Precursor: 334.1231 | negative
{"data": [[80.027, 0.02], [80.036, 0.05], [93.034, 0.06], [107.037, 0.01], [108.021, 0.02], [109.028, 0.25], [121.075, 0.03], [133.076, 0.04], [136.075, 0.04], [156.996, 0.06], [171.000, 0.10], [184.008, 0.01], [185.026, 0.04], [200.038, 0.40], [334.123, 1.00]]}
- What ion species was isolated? [M-H]-
- Formulas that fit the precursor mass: C16H21N3O3S (0.0 ppm), C10H22N7O2PS (+3.1 ppm), C13H19F6NO2 (-4.8 ppm); 56 CHNOPSFCl formulas within 10 ppm
- Formula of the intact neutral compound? C16H21N3O3S
- Label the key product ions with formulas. 200.038 C8H10NO3S-, 185.026 C8H9O3S-, 156.996 C6H5O3S-, 133.076 C8H9N2-, 93.034 C6H5O-
- SMILES: CCOc1cccc(S(=O)(=O)NCC2CCn3ccnc3C2)c1
- Which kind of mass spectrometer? Bruker timsTOF Pro 2
- Which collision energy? 20/40/60 eV combined
- CCS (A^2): 188.6
